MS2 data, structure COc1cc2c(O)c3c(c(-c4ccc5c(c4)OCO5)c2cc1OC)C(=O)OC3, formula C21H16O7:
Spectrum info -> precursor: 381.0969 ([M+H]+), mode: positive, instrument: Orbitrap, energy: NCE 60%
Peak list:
233.0597 21
234.0673 49
249.0909 29 C17H13O2+
262.0622 31 C17H10O3+
263.0702 25 C17H11O3+
277.0861 100 C18H13O3+
291.0653 21 C18H11O4+
305.0810 47 C19H13O4+
